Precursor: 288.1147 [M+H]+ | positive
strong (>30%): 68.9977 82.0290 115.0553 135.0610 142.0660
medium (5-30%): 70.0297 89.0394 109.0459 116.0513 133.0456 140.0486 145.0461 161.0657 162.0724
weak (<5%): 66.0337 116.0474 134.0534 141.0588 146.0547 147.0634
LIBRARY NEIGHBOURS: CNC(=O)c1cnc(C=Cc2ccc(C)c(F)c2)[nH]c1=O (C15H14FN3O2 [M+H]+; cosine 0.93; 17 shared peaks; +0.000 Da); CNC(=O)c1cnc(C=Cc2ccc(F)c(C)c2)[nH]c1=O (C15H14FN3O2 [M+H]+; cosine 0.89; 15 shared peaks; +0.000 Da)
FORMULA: C15H14FN3O2
SMILES: CNC(=O)c1cnc(C=Cc2cc(C)ccc2F)[nH]c1=O
INSTRUMENT: Bruker timsTOF Pro 2
COLLISION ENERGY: 60 eV
CCS: 170.5
